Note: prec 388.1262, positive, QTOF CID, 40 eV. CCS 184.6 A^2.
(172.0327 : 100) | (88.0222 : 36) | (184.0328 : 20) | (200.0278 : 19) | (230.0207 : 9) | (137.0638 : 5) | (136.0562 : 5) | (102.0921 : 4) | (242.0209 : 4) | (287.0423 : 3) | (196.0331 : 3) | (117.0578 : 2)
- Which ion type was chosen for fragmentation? [M+H]+
- Formulas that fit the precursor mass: C10H14F5N9O2 (-0.4 ppm), C13H24F2N3O4PS (-1.0 ppm), C17H23ClFN3O2S (+1.5 ppm), C15H19F6N3S (-3.8 ppm), C12H23F2N5O3S2 (-5.5 ppm); 126 CHNOPSFCl formulas within 10 ppm
- What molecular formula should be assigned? C17H23ClFN3O2S
- Predicted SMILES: CC1CN(C(CNC(=O)C2CSCN2)c2c(F)cccc2Cl)CCO1
